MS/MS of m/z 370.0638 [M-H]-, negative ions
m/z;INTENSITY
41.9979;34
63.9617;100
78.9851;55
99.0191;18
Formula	C15H18ClN3O4S
Smiles	O=C(CN1CCN(c2cccc(Cl)c2)C1=O)NC1CCS(=O)(=O)C1
Instrument	Orbitrap ID-X
Collision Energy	NCE 60
